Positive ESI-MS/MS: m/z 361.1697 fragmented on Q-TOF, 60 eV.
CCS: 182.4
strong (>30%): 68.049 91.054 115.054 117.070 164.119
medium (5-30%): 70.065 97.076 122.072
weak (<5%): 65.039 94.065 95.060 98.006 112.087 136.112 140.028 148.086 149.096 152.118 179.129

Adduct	[M+H]+
Formula	C18H24N4O2S
Smiles	CC(C)c1nc2n(n1)CCCC2NS(=O)(=O)C1Cc2ccccc2C1
